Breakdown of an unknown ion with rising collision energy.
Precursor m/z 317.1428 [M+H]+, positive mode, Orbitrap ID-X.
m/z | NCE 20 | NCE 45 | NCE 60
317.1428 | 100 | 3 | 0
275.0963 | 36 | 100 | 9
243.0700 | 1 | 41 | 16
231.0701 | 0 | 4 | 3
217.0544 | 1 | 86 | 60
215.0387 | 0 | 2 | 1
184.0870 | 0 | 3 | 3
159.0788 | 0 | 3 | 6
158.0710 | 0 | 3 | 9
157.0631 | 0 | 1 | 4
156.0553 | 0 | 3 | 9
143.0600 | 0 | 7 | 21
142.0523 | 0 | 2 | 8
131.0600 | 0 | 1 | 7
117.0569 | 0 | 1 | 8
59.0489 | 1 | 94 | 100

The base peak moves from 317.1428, C16H21N4OS+, at the lowest energy to 59.0489, C3H7O+, at the highest.
Fragment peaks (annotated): 275.0963 C13H15N4OS+, 243.0700 C12H11N4S+, 217.0544 C10H9N4S+, 59.0489 C3H7O+. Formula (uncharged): C16H20N4OS. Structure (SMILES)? COCCn1c(SC(C)C)nnc1-c1c[nH]c2ccccc12.
